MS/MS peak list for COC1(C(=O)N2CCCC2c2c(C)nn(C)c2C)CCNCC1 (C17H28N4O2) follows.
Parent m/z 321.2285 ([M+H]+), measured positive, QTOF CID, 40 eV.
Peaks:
data <- data.frame(mz = c(82.065, 83.050, 85.065, 110.060, 114.091, 123.092, 163.124, 180.150),
  intensity = c(8, 7, 14, 55, 8, 20, 100, 11))
